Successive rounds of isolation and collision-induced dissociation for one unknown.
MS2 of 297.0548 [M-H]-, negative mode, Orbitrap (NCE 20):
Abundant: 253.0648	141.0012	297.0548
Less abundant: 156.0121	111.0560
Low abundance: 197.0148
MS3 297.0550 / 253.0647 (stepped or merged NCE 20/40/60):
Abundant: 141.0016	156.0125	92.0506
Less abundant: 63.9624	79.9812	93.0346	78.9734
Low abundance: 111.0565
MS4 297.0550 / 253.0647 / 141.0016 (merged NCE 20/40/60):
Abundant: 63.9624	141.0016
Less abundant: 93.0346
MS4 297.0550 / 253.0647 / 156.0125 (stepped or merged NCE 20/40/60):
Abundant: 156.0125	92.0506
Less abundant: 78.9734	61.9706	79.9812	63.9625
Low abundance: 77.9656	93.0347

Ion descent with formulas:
C12H13N2O5S-, minus CO2 gives C11H13N2O3S-, minus C5H8N2O gives C6H5O2S-
C12H13N2O5S-, minus CO2 gives C11H13N2O3S-, minus C5H7NO gives C6H6NO2S-
Question: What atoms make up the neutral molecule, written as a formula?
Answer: C12H14N2O5S
Question: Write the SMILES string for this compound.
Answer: O=C(CNS(=O)(=O)c1ccc(C(=O)O)cc1)NC1CC1
